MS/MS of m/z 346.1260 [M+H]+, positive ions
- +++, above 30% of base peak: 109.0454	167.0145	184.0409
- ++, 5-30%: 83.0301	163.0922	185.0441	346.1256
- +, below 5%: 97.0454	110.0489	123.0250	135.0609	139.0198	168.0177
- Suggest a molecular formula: C19H17F2NO3
- Report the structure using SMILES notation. Fc1cccc(CC2(NC(=O)c3ccc(C(=O)O)cc3F)CCC2)c1
- Instrument: Bruker timsTOF Pro 2
- CE: 20/40/60 eV combined
